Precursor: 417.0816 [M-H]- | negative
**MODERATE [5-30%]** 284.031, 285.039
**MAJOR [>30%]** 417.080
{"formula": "C20H18O10", "precursor_ion": "C20H17O10-", "fragments": "285.039 C15H9O6-, 284.031 C15H8O6-", "class": "Phenylpropanoids and polyketides > Flavonoids > Flavonoid glycosides", "smiles": "O=c1c(OC2OCC(O)C(O)C2O)c(-c2ccc(O)cc2)oc2cc(O)cc(O)c12", "reported_from": "Rosa gallica, Rosa chinensis", "instrument": "Orbitrap ID-X", "collision_energy": "20% (normalized)"}
